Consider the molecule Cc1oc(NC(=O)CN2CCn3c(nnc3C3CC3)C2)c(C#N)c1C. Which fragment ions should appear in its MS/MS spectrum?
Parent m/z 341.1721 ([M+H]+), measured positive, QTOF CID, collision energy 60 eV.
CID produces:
94.066 (10, C6H8N+), 96.057 (8, C4H6N3+), 106.066 (10, C7H8N+), 110.072 (8, C5H8N3+), 120.082 (9), 121.079 (17, C7H9N2+), 122.072 (42, C6H8N3+), 123.080 (12), 124.088 (100, C6H10N3+), 133.077 (17, C8H9N2+), 136.088 (33, C7H10N3+), 147.092 (8, C9H11N2+), 149.083 (30, C7H9N4+), 150.103 (8, C8H12N3+), 163.098 (30, C8H11N4+), 164.106 (13)
